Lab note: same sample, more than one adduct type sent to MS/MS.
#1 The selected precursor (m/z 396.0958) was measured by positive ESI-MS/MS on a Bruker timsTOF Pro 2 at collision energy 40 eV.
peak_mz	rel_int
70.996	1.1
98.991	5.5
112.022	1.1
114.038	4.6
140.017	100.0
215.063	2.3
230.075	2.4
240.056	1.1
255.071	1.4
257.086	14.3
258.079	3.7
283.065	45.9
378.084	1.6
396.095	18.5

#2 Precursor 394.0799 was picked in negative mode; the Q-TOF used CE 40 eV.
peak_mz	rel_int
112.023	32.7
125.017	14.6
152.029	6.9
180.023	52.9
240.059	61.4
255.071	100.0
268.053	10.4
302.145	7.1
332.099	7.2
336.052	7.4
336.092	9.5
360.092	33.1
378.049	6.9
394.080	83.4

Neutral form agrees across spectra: 395.0885 from 396.0958 as [M+H]+; 395.0872 from 394.0799 as [M-H]-.
Q: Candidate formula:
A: C19H17N5OS2
Q: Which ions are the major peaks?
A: from the [M-H]- precursor, 378.049 C18H12N5OS2-; 255.071 C13H11N4S-; 240.059 C13H10N3S-; 125.017 C5H5N2S-; 112.023 C5H6NS-
Q: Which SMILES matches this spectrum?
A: Cc1nc(C(=O)Nc2nc(-c3ccccc3)c(-c3nccn3C)s2)c(C)s1
